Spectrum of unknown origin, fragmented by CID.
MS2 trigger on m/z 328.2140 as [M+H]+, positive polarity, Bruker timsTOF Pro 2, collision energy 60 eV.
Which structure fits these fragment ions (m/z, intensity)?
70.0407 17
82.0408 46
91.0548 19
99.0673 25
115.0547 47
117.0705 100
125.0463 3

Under [M+H]+, neutral M equals 328.2140 - 1.0073 = 327.2067 Da.
With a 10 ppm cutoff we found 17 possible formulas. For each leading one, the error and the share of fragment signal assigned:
C15H26FN5O2 -1.0 ppm, 82%
C18H25N5O +2.5 ppm, 100%
C16H30N3O2P -2.6 ppm, 82%
C15H29N5OS -7.8 ppm, 82%
The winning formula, C18H25N5O, shows a +2.5 ppm deviation and RDBE 9.
Breaking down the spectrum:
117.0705 C9H9+, loss of C9H17N5O
115.0547 C9H7+, loss of C9H19N5O
99.0673 C3H7N4+, loss of C15H19NO
91.0548 C7H7+, loss of C11H19N5O; benzyl/tropylium
82.0408 C3H4N3+, loss of C15H22N2O
70.0407 C2H4N3+, loss of C16H22N2O
The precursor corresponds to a C18H25N5O species with structure c1nc(CNC(=O)N(C)C2CCc3ccccc32)n(C(C)(C)C)n1.
